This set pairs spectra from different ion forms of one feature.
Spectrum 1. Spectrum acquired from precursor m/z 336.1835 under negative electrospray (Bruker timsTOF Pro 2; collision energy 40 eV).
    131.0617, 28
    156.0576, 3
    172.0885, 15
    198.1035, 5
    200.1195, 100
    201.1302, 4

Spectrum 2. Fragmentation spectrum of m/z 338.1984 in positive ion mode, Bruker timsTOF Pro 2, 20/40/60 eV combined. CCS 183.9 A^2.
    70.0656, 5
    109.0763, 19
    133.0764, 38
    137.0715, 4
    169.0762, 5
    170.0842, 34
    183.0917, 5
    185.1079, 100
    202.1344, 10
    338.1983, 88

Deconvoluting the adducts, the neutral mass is 337.1908 from 336.1835 as [M-H]-, 337.1911 from 338.1984 as [M+H]+.
Composition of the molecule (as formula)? C19H23N5O. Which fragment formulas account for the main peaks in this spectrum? from the [M-H]- precursor, 200.1195 C12H14N3-, 198.1035 C12H12N3-, 172.0885 C10H10N3-, 156.0576 C9H6N3-, 131.0617 C8H7N2-. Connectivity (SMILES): c1(C)ccc2[nH]c(C3CCCN3C(=O)Cc3c(C)n[nH]c3C)nc2c1.
